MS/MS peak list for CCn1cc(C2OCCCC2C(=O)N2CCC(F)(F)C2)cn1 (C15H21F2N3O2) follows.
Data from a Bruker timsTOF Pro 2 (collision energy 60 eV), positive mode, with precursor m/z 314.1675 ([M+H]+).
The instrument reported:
Intense: [81.045 [C4H5N2+], 86.040 [C4H5FN+], 94.029 [C5H4NO+], 114.036, 134.042 [C5H6F2NO+], 186.084]
Moderate: [66.034 [C4H4N+], 109.077 [C6H9N2+]]
Collision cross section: 172.4
